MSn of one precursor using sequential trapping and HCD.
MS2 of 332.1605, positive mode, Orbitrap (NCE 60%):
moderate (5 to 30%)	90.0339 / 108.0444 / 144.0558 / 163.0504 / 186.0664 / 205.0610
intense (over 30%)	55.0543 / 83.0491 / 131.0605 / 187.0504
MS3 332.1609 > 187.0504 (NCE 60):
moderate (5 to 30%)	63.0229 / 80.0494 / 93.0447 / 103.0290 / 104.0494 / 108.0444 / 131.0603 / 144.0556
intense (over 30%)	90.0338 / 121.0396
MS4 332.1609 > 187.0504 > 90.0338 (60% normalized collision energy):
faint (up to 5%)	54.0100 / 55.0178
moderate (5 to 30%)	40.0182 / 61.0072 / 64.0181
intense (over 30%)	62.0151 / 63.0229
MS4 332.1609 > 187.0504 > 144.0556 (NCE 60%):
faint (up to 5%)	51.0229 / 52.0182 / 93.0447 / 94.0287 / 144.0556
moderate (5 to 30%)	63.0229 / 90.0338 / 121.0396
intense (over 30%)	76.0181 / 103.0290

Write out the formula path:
C17H22N3O4+ -(C7H15NO2)-> C10H7N2O2+ -(C4H3NO2)-> C6H4N+
adduct: [M+H]+
formula: C17H21N3O4
smiles: N(C(=O)c1cccn2c(=O)cc(C)nc12)C1CCOCC1OCC
